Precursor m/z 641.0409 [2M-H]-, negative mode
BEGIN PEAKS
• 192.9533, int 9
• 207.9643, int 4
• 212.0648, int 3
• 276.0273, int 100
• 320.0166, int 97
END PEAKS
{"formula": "C12H13ClFNO4S", "fragments": "320.0166 C12H12ClFNO4S-; 207.9643 C6H4ClFNO2S-; 192.9533 C6H3ClFO2S-", "smiles": "C1C(C(=O)O)C(C)CN1S(=O)(=O)c1cc(F)cc(Cl)c1", "instrument": "Bruker timsTOF Pro 2", "collision_energy": "20/40/60 eV combined", "ccs": "224.1"}
